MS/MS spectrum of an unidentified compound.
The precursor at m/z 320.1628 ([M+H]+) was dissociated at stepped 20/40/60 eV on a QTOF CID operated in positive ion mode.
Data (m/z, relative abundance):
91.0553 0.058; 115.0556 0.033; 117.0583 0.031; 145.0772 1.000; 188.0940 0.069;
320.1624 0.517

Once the [M+H]+ adduct is accounted for, M = 320.1628 - 1.0073 = 319.1555 Da.
Entry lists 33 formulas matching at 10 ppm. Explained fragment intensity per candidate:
C16H22ClN5 -2.7 ppm, 100%
C17H17N7 +3.1 ppm, 100%
C16H21N3O4 +7.3 ppm, 100%
C14H21N7S -7.5 ppm, 100%
Tied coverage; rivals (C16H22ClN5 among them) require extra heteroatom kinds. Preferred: C17H17N7, +3.1 ppm, RDBE 13.
Which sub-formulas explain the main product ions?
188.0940 C9H10N5+, loss of C8H8N2
145.0772 C9H9N2+, loss of C8H9N5
91.0553 C7H7+, loss of C10H11N7; benzyl/tropylium
Likely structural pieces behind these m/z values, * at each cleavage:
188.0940 *CNc1ncnc2c1ncn2C1CC1
145.0772 *Cc1ccc2cnn(C)c2c1
Note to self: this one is Cn1ncc2ccc(CNc3ncnc4c3ncn4C3CC3)cc21, C17H17N7.
